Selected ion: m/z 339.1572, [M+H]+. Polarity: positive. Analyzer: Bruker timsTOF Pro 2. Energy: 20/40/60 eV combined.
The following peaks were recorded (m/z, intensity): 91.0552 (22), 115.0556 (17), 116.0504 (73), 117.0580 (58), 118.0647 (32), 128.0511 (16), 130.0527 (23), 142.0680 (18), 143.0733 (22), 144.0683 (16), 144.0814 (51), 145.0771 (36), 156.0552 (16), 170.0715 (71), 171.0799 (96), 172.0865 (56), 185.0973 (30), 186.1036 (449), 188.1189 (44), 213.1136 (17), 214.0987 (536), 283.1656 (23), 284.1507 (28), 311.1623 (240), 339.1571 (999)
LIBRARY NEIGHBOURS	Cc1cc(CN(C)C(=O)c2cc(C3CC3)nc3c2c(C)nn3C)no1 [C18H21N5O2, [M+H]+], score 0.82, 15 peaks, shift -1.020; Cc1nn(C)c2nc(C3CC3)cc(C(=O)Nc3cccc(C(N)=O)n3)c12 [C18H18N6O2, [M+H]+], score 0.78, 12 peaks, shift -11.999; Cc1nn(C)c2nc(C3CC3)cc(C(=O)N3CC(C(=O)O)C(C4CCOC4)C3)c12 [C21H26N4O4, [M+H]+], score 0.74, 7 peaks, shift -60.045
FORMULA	C17H18N6O2
FRAGMENTS	311.1623 C16H19N6O+; 214.0987 C12H12N3O+; 186.1036 C11H12N3+; 172.0865 C10H10N3+; 170.0715 C10H8N3+
SMILES	Cc1nn(C)c2nc(C3CC3)cc(C(=O)Nc3nccn(C)c3=O)c12
